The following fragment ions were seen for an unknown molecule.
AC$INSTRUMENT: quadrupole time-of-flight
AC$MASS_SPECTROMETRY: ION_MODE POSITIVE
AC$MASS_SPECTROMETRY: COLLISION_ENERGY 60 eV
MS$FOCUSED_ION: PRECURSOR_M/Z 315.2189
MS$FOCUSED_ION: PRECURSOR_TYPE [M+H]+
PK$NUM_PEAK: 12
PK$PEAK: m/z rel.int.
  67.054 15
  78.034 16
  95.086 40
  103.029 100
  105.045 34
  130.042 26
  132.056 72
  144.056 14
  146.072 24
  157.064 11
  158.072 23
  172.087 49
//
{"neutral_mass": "314.2107", "precursor_ion": "C18H27N4O+", "formula": "C18H26N4O", "smiles": "N#Cc1cccnc1N1CCCN(CC2(O)CCCCC2)CC1"}
